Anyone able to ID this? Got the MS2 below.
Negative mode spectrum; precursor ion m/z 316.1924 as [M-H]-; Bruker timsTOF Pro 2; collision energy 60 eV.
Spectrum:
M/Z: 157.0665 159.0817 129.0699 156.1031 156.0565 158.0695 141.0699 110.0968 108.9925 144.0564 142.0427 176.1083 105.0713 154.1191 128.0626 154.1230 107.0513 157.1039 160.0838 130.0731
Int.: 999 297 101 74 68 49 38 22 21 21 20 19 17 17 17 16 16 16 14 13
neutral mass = 317.1991
fragments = 159.0817 C11H11O-, 157.0665 C11H9O-, 156.1031 C8H14NO2-, 156.0565 C11H8O-, 129.0699 C10H9-
formula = C19H27NO3
smiles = Cc1ccc(CCC(=O)N2CCCC(CC(=O)O)CC2)c(C)c1
